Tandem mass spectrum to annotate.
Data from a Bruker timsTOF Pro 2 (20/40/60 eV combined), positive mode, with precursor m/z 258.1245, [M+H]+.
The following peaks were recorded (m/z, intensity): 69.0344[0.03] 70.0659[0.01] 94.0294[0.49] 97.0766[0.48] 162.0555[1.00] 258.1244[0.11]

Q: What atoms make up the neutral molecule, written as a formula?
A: C14H15N3O2
Q: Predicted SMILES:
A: Cc1ncn(Cc2nc(-c3ccco3)oc2C)c1C
